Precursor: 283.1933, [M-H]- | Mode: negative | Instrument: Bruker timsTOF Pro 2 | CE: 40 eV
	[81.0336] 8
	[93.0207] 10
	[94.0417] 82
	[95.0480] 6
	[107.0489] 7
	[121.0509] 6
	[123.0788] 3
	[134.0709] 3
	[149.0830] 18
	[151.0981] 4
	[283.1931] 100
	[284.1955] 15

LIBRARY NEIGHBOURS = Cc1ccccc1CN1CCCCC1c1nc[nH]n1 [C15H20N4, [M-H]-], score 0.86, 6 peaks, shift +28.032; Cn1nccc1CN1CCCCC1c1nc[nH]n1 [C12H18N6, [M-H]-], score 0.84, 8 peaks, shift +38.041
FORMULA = C17H24N4
FRAGMENTS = 149.0830 C7H9N4-, 94.0417 C4H4N3-, 93.0207 C3HN4-
GROUPS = tertiary amine, benzene ring, piperidine
SMILES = c1cc(C(C)C)ccc1CN1CCCCC1c1nc[nH]n1
